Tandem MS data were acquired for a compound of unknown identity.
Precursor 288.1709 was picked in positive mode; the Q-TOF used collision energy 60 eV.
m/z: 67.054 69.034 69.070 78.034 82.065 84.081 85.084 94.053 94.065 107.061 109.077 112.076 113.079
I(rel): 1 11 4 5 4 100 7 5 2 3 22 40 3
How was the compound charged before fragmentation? [M+H]+. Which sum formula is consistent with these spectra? C16H21N3O2. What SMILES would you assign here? CN(C(=O)C1CCCN(C(=O)C2CC2)C1)c1ccccn1.
